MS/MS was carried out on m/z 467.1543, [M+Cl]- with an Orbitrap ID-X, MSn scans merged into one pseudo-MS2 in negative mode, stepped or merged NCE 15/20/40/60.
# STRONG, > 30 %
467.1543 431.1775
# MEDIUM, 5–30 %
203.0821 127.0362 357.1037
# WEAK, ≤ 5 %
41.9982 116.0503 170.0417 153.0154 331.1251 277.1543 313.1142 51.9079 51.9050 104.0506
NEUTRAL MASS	432.1861
PRECURSOR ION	C23H26ClF2N2O4-
FRAGMENTS	431.1775 C23H25F2N2O4-, 203.0821 C11H11N2O2-, 170.0417 C8H6F2NO-, 127.0362 C7H5F2-, 116.0503 C8H6N-, 41.9982 CNO-
NEUTRAL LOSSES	ClH (hydrogen chloride) to 431.1775
DIAGNOSTIC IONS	41.9982 = cyanate
FORMULA	C23H26F2N2O4
RDBE	11
CLASS	Carboxylic acids and derivatives / Amino acids, peptides, and analogues
GROUPS	ester; amide; benzene ring; aryl fluoride
SMILES	CC(NC(=O)Cc1cc(F)cc(F)c1)C(=O)NC(C(=O)OC(C)(C)C)c1ccccc1
NAME	dapt
